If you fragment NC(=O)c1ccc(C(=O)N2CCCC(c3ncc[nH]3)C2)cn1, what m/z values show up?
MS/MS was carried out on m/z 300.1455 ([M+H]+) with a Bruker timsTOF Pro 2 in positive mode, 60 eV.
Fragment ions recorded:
strong (>30%): 178.098 149.035 135.092 121.040 104.013 95.061 78.034
medium (5-30%): 187.087 133.076 122.084 121.076 120.068 119.061 107.061 106.053 81.045
CCS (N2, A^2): 173.0
